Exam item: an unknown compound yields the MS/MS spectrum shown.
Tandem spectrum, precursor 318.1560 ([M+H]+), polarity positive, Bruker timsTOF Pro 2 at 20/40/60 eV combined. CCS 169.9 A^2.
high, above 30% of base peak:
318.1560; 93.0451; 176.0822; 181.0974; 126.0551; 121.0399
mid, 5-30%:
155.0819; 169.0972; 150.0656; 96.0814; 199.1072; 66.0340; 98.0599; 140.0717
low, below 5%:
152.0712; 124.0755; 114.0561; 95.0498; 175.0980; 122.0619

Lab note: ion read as [M+H]+, so M = 318.1560 - 1.0073 = 317.1487 Da.
Tolerance 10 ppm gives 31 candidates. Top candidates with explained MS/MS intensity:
C15H19N5O3 -0.2 ppm, 100%
C9H20N9O2P +3.0 ppm, 100%
C13H24N3O4P -5.4 ppm, 83%
C13H18F3N5O +7.5 ppm, 98%
Fragment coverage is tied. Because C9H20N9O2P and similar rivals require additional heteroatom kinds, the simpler C15H19N5O3 is chosen (-0.2 ppm; RDBE 9).
Observed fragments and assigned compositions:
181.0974 C9H13N2O2+, loss of C6H7N3O
176.0822 C9H10N3O+, loss of C6H10N2O2
169.0972 C8H13N2O2+, loss of C7H7N3O
155.0819 C7H11N2O2+, loss of C8H9N3O
126.0551 C6H8NO2+, loss of C9H12N4O
121.0399 C6H5N2O+, loss of C9H15N3O2
93.0451 C5H5N2+, loss of C10H15N3O3
Our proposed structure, CNC(=O)C1CC(=O)N(C2CN(C(=O)c3cnc(C)cn3)C2)C1, matches the formula C15H19N5O3.
